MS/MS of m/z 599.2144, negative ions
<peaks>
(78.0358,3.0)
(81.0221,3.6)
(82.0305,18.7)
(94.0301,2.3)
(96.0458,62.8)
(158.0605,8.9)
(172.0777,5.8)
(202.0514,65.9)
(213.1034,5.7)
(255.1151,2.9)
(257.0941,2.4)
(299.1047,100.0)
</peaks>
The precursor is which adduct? [2M-H]-
What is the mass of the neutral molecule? 300.1110
Neutral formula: C16H16N2O4
Write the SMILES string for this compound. Cc1cc(CC(=O)Nc2ccc(C3CC3C(=O)O)cc2)no1
Identify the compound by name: rac-(1R,2R)-2-{4-[2-(5-methyl-1,2-oxazol-3-yl)acetamido]phenyl}cyclopropane-1-carboxylic acid
Instrument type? Bruker timsTOF Pro 2
Which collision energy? 60 eV
Collision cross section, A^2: 184.7
